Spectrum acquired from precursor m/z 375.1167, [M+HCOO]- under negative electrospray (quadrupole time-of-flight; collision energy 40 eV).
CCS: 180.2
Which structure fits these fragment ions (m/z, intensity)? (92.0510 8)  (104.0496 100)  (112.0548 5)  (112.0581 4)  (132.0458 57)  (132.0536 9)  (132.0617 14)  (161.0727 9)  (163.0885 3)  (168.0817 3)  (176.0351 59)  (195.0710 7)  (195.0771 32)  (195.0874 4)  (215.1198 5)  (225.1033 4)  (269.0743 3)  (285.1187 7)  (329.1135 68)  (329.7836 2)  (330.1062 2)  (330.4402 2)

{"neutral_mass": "330.1191", "precursor_ion": "C16H18F3N2O5-", "fragments": "329.1135 C15H16F3N2O3-, 225.1033 C14H13N2O-, 195.0771 C9H11N2O3-, 176.0351 C9H6NO3-, 132.0617 C6H8F2N-, 132.0458 C8H6NO-, 104.0496 C7H6N-, 92.0510 C6H6N-", "neutral_losses": "CH2O2 (formic acid from the adduct) to 329.1135", "formula": "C15H17F3N2O3", "rdbe": "7", "groups": "carboxylic acid, urea, benzene ring, pyrrolidine, trifluoromethyl", "smiles": "CC1(C(F)(F)F)CCN(C(=O)NCc2cccc(C(=O)O)c2)C1"}
